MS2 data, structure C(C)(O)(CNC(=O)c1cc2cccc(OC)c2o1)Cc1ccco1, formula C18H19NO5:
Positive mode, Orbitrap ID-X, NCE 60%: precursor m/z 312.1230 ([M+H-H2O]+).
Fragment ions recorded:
- MEDIUM [5 to 30%]: 119.049 [C8H7O+]; 117.033 [C8H5O+]; 53.038 [C4H5+]; 103.054 [C8H7+]; 55.018 [C3H3O+]; 89.038 [C7H5+]; 135.044 [C8H7O2+]; 77.038 [C6H5+]
- TALL [over 30%]: 175.039 [C10H7O3+]; 93.070 [C7H9+]; 91.054 [C7H7+]; 121.064 [C8H9O+]; 81.033 [C5H5O+]; 95.049 [C6H7O+]
